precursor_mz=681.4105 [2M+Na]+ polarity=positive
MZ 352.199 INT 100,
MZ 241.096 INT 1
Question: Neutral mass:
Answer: 329.2103
Question: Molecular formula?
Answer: C19H27N3O2
Question: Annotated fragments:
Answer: 352.199 C19H27N3NaO2+
Question: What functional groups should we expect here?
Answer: methoxy; aniline nitrogen; urea; benzene ring; pyrrolidine
Question: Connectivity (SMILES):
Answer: COc1ccccc1N1CCC(NC(=O)NCC2CC=CCC2)C1
Question: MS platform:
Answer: Bruker timsTOF Pro 2
Question: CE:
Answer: 20/40/60 eV combined
Question: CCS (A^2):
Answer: 251.0
